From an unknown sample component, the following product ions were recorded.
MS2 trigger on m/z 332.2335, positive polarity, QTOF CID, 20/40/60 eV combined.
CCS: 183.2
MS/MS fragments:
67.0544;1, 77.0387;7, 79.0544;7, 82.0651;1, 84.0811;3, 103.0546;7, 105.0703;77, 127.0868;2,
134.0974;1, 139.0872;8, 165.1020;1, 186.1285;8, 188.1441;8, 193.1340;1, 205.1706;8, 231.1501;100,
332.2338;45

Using [M+H]+, the arithmetic 332.2335 - 1.0073 gives 331.2262 Da for M.
Note: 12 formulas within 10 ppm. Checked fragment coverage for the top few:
C19H29N3O2 +0.7 ppm, 99%
C12H26FN9O +5.4 ppm, 96%
C15H25N9 +8.9 ppm, 53%
Tie-break: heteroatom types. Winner C19H29N3O2 (+0.7 ppm, RDBE 7); runner-up C12H26FN9O needs more element kinds.
Can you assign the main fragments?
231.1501 C14H19N2O+, loss of C5H11NO
205.1706 C13H21N2+, loss of C6H9NO2
188.1441 C13H18N+, loss of C6H12N2O2
186.1285 C13H16N+, loss of C6H14N2O2
139.0872 C7H11N2O+, loss of C12H19NO
105.0703 C8H9+, loss of C11H21N3O2
79.0544 C6H7+, loss of C13H23N3O2
Fragmentation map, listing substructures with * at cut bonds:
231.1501 *C(=O)NCC1CCN(CCc2ccccc2)C1
205.1706 *NCC1CCN(CCc2ccccc2)C1
188.1441 *CC1CCN(CCc2ccccc2)C1
186.1285 *CC1CCN(CCc2ccccc2)C1
Our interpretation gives 3-[(1-hydroxycyclobutyl)methyl]-1-{[1-(2-phenylethyl)pyrrolidin-3-yl]methyl}urea (C19H29N3O2): O=C(NCC1CCN(CCc2ccccc2)C1)NCC1(O)CCC1
